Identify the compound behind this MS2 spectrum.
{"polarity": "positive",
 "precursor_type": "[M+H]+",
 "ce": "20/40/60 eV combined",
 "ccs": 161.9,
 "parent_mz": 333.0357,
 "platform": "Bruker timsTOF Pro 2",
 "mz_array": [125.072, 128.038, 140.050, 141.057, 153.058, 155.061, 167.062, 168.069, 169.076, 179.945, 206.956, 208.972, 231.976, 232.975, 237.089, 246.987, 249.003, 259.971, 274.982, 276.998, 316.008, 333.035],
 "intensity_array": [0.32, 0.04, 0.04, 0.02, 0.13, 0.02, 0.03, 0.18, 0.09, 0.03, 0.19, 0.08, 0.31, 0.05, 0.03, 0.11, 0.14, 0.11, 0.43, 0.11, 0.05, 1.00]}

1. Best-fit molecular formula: C14H13BrN4O
2. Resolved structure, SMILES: Cc1noc(C2CCN(c3cccc(Br)c3C#N)C2)n1
